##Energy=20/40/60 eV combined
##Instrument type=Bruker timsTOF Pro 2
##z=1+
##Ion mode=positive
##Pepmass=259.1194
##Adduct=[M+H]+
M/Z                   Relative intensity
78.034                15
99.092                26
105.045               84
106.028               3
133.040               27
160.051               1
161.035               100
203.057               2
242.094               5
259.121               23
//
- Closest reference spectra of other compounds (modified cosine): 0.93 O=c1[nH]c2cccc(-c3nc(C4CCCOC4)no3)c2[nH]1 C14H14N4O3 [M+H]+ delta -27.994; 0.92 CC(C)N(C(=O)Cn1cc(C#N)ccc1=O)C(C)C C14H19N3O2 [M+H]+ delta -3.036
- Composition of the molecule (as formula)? C13H14N4O2
- Molecular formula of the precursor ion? C13H15N4O2+
- If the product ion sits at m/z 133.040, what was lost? C6H10N2O
- Groups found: benzene ring, imidazole
- Structure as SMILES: CC(C)Cc1noc(-c2cccc3[nH]c(=O)[nH]c23)n1
- Compound: 4-[3-(2-methylpropyl)-1,2,4-oxadiazol-5-yl]-2,3-dihydro-1H-1,3-benzodiazol-2-one
